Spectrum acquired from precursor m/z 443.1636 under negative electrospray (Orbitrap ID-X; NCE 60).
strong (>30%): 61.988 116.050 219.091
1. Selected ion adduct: [M+Cl]-
2. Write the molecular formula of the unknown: C26H24N4O
3. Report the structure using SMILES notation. O=C(CCn1ccc2ccccc21)NC(Cc1ccccc1)c1nc2ccccc2[nH]1
